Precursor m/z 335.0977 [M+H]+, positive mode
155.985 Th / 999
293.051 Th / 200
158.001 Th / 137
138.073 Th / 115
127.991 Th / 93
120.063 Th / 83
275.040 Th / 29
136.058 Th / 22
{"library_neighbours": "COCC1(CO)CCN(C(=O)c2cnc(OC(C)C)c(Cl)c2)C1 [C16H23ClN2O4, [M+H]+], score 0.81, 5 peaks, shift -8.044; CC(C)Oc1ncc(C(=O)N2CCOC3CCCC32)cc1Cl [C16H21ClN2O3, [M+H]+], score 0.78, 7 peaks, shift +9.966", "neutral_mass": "334.0896", "formula": "C14H17ClF2N2O3", "fragments": "293.051 C11H12ClF2N2O3+, 138.073 C5H10F2NO+, 120.063 C5H8F2N+", "smiles": "CC(C)Oc1ncc(C(=O)N2CCC(O)(C(F)F)C2)cc1Cl", "instrument": "Bruker timsTOF Pro 2", "collision_energy": "40 eV", "ccs": "179.0"}
